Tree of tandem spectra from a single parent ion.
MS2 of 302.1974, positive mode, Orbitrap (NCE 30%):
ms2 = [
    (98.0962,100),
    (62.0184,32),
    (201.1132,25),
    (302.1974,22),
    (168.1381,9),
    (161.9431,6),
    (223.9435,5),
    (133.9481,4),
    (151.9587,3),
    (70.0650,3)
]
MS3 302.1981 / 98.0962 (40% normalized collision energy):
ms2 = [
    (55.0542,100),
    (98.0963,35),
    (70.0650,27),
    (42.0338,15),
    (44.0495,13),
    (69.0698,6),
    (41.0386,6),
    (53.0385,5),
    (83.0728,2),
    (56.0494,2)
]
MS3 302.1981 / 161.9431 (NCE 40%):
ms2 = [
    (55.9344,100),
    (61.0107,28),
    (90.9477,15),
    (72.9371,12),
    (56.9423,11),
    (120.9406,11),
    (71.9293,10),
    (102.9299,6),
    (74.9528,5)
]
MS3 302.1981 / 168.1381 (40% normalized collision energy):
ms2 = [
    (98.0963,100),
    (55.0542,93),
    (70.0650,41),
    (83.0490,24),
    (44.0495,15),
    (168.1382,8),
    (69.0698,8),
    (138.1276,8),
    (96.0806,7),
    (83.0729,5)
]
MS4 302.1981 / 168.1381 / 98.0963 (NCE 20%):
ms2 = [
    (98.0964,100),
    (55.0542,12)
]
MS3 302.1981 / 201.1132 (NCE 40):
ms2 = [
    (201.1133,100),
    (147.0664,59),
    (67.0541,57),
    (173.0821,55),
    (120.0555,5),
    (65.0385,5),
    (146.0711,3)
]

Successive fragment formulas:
C16H24N5O+, minus C10H12N4O gives C6H12N+
C16H24N5O+, minus C6H6N4 gives C10H18NO+, minus C4H6O gives C6H12N+
C16H24N5O+, minus C5H11NO gives C11H13N4+
1. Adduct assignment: [M+H]+
2. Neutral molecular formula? C16H23N5O
3. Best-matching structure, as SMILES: c1cc2c(NC3CCN(CC4CCOC4)CC3)ncnn2c1
